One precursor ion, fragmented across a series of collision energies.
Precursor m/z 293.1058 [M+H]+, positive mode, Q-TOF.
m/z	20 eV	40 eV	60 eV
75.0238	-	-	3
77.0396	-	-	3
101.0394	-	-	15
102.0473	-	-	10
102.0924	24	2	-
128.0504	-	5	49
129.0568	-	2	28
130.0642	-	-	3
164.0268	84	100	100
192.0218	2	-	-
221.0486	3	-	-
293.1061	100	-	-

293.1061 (C15H18ClN2O2+) rules the low-energy spectrum, and 164.0268 (C9H7ClN+) rules the high-energy one.
Which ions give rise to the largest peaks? 164.0268 C9H7ClN+; 129.0568 C9H7N+; 128.0504 C9H6N+; 102.0924 C5H12NO+; 101.0394 C8H5+
Suggest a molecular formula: C15H17ClN2O2
Which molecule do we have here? 2-(6-chloro-1H-indol-3-yl)-N-[(oxolan-3-yl)methyl]acetamide
Putative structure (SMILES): O=C(Cc1c[nH]c2cc(Cl)ccc12)NCC1CCOC1
